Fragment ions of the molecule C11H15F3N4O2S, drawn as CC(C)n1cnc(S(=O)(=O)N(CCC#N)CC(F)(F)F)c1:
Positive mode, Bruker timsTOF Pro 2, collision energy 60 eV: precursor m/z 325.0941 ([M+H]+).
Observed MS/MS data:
{130.9914, 100%} (C3H3N2O2S+), {67.0290, 47%} (C3H3N2+), {87.0011, 39%} (C2H3N2S+),
{109.0756, 37%} (C6H9N2+), {108.0676, 9%} (C6H8N2+), {81.0567, 9%},
{107.0604, 8%} (C6H7N2+), {80.0494, 8%} (C5H6N+), {68.0365, 7%} (C3H4N2+),
{70.0649, 5%}, {132.9874, 4%}, {83.0240, 4%},
{93.0443, 4%} (C5H5N2+), {131.9882, 3%}, {114.9943, 3%},
{75.9851, 3%}, {87.9850, 3%}, {82.0515, 2%} (C4H6N2+)
CCS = 161.7
